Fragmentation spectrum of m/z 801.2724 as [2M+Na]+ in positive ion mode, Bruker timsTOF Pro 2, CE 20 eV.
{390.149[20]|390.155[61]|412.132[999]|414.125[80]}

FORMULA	C19H23N3O4S
RDBE	10
